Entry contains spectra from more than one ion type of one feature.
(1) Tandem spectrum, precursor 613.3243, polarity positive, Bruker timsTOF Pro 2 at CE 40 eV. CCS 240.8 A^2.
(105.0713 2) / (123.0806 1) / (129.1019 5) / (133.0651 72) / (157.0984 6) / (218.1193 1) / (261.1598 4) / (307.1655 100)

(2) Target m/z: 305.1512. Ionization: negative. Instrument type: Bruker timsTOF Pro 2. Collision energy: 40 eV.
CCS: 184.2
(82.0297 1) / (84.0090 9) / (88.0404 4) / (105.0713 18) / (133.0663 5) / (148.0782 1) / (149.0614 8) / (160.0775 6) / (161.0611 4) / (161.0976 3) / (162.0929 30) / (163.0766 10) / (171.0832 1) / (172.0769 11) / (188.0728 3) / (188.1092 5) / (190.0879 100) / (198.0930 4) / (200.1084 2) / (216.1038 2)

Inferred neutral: 306.1585 from 613.3243 as [2M+H]+; 306.1585 from 305.1512 as [M-H]-
FORMULA: C16H22N2O4
FRAGMENTS: from the [M-H]- precursor, 190.0879 C11H12NO2-, 172.0769 C11H10NO-, 162.0929 C10H12NO-, 105.0713 C8H9-, 84.0090 C3H2NO2-
SMILES: Cc1ccc(C(=O)N2CC(O)C(N(C)CC(=O)O)C2)cc1C
